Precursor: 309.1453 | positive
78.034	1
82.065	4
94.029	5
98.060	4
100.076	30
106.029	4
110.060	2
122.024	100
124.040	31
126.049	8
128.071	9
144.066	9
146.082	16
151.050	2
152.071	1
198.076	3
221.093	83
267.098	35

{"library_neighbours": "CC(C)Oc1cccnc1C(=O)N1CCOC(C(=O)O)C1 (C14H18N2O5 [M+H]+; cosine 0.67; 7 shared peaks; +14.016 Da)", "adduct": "[M+H]+", "formula": "C15H20N2O5", "smiles": "CC(C)Oc1ccc(C(=O)N2CCCC(O)(C(=O)O)C2)cn1", "instrument": "Bruker timsTOF Pro 2", "collision_energy": "40 eV", "ccs": "175.7"}
